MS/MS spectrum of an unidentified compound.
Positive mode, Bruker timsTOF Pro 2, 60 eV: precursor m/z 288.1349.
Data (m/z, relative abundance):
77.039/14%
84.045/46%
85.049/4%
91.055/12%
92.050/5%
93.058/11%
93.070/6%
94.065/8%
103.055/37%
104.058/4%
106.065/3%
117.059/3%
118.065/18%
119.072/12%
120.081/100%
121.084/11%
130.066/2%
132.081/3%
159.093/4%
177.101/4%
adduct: [M+H]+
fragments: 120.081 C8H10N+, 118.065 C8H8N+, 103.055 C8H7+, 93.058 C6H7N+, 92.050 C6H6N+, 91.055 C7H7+, 84.045 C4H6NO+, 77.039 C6H5+
formula: C15H17N3O3
smiles: CN1CCc2ccc(NC(=O)C3CCC(=O)N3)cc2C1=O
